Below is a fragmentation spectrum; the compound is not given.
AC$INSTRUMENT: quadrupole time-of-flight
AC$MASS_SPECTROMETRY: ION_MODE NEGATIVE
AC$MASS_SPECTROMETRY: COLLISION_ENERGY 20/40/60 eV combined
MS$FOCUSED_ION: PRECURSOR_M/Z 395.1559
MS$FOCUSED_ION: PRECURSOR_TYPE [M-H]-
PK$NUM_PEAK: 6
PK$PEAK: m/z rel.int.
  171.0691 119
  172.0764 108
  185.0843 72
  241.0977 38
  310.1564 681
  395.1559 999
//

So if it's [M-H]-, the molecule itself is 395.1559 + 1.0073 = 396.1632 Da.
120 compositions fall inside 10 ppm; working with C21H24N4O2S (+3.0 ppm; RDBE 12).
Fragment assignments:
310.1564 C18H20N3O2-, loss of C3H3NS
241.0977 C14H13N2O2-, loss of C7H10N2S
172.0764 C11H10NO-, loss of C10H13N3OS
Assign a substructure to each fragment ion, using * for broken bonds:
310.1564 *C(C)N1CCN(C(=O)c2cnc3c(C)cc(C)cc3c2O)CC1
172.0764 *c1cnc2c(C)cc(C)cc2c1O
Result: 6,8-dimethyl-3-{4-[1-(1,3-thiazol-2-yl)ethyl]piperazine-1-carbonyl}quinolin-4-ol | C21H24N4O2S | Cc1cc(C)c2ncc(C(=O)N3CCN(C(C)c4nccs4)CC3)c(O)c2c1
